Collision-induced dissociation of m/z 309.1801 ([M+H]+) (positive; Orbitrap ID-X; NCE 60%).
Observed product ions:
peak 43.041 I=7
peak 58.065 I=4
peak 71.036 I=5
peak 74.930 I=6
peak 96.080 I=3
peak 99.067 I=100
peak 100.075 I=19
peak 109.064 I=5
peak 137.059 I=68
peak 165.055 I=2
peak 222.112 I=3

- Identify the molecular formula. C16H24N2O4
- SMILES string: COc1ccc(OCC(=O)NCCCN2CCOCC2)cc1
- Proposed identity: 2-(4-methoxyphenoxy)-N-(3-morpholin-4-ylpropyl)acetamide
